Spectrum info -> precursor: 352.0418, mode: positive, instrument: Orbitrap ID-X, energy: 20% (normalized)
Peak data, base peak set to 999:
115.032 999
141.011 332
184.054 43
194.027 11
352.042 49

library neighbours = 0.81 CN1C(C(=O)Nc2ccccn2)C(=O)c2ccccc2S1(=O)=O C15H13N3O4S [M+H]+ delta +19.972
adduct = [M+H]+
candidate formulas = C14H13N3O4S2 (-0.6 ppm), C12H15FNO6PS (+1.0 ppm), C11H14NO10P (-2.9 ppm), C10H13ClF3NO7 (+3.6 ppm), C14H7F6NO3 (+4.3 ppm); 58 CHNOPSFCl formulas within 5 ppm
formula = C14H13N3O4S2
fragments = 184.054 C7H10N3OS+, 141.011 C5H5N2OS+, 115.032 C4H7N2S+
class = Organoheterocyclic compounds / Benzothiazines
name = meloxicam
smiles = Cc1cnc(NC(=O)C2=C(O)c3ccccc3S(=O)(=O)N2C)s1
